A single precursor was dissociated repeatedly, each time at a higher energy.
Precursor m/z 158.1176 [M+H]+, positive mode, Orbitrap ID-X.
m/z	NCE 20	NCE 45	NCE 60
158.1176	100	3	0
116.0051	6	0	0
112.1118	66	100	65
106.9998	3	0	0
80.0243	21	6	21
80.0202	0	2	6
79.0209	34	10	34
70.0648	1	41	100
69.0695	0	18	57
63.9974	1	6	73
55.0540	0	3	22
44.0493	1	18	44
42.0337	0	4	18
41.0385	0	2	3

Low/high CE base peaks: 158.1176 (C8H16NO2+) / 70.0648 (C4H8N+).
What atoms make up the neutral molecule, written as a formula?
C8H15NO2
Identified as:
(4-methylpiperidin-1-yl)acetic acid
Top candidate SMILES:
CC1CCN(CC(=O)O)CC1
